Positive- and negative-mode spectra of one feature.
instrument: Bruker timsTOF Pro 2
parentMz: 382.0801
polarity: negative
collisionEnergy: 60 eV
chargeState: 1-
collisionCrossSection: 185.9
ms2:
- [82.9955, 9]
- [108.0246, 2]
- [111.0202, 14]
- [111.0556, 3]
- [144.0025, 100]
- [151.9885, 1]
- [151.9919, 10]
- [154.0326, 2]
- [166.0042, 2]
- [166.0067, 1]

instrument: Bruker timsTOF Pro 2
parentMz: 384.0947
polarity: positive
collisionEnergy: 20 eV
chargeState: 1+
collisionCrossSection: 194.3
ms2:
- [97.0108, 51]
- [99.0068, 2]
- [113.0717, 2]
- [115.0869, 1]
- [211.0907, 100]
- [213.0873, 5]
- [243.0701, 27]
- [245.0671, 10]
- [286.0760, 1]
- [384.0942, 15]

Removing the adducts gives 383.0874 from 382.0801 as [M-H]-; 383.0874 from 384.0947 as [M+H]+.
{"formula": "C17H19ClFN3O2S", "fragments": "from the [M-H]- precursor, 144.0025 C6H4ClFN-, 82.9955 C4H3S-", "smiles": "c1(NC(=O)CN(CC)CC(=O)NCc2cccs2)cc(Cl)ccc1F"}
